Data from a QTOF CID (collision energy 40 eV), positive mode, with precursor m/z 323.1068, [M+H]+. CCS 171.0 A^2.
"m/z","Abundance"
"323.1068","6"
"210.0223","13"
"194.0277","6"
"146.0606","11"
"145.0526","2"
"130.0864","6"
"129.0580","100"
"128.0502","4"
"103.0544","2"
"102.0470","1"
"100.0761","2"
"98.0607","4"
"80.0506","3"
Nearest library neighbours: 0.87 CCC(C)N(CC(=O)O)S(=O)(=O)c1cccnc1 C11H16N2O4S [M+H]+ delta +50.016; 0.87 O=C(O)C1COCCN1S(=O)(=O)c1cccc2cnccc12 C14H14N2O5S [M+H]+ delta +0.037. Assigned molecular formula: C15H18N2O4S. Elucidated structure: COC1CC(CO)N(S(=O)(=O)c2cccc3ncccc23)C1. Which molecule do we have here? [(2S,4R)-4-methoxy-1-(quinoline-5-sulfonyl)pyrrolidin-2-yl]methanol.
